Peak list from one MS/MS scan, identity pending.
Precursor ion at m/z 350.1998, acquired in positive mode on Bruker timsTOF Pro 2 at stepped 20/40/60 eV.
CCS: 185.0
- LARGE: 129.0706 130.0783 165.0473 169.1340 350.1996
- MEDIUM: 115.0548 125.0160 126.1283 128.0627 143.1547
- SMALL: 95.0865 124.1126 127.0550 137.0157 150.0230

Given [M+H]+, one obtains M = 350.1998 - 1.0073 = 349.1925 Da.
Elemental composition C19H28ClN3O (+1.2 ppm, RDBE 7), picked from 27 formulas within 10 ppm.
Assigned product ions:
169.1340 C9H17N2O+, loss of C10H12ClN
165.0473 C10H10Cl+, loss of C9H19N3O
143.1547 C8H19N2+, loss of C11H10ClNO
130.0783 C10H10+, loss of C9H19ClN3O
129.0706 C10H9+, loss of C9H20ClN3O
128.0627 C10H8+, loss of C9H21ClN3O
126.1283 C8H16N+, loss of C11H13ClN2O
125.0160 C7H6Cl+, loss of C12H23N3O; chlorobenzyl
115.0548 C9H7+, loss of C10H22ClN3O
Substructures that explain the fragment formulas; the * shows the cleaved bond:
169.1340 *C(=O)NCC1CCCCN(C)C1
165.0473 *C(c1ccc(Cl)cc1)C1CC1
143.1547 *NCC1CCCCN(C)C1
130.0783 *c1ccc(C(*)C2CC2)cc1
So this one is 3-[(4-chlorophenyl)(cyclopropyl)methyl]-1-[(1-methylazepan-3-yl)methyl]urea, C19H28ClN3O, with SMILES CN1CCCCC(CNC(=O)NC(c2ccc(Cl)cc2)C2CC2)C1.
